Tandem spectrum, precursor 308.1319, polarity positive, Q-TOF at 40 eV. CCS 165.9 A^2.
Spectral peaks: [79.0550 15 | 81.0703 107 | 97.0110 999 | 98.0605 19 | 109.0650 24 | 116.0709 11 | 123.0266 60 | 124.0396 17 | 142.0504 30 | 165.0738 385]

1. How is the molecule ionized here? [M+H]+
2. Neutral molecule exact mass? 307.1242
3. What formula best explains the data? C16H21NO3S
4. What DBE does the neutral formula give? 7
5. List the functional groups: carboxylic acid, amide, pyrrolidine, thiophene
6. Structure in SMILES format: O=C(O)C1CCN(C(=O)C2(c3cccs3)CCCCC2)C1
